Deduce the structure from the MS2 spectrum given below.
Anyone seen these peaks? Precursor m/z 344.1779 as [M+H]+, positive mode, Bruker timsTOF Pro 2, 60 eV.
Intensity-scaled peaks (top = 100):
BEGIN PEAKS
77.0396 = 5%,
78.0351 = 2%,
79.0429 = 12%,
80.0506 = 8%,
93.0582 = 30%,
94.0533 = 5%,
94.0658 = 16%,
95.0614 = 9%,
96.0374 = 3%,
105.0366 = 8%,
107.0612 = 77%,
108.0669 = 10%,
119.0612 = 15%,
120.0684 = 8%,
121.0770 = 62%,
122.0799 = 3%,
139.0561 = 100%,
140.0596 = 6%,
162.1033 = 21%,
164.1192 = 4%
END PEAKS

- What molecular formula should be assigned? C19H22FN3O2
- What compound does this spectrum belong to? 3-(3-fluoro-4-methoxyphenyl)-1-[4-(pyridin-4-yl)piperazin-1-yl]propan-1-one
- Identify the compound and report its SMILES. COc1ccc(CCC(=O)N2CCN(c3ccncc3)CC2)cc1F
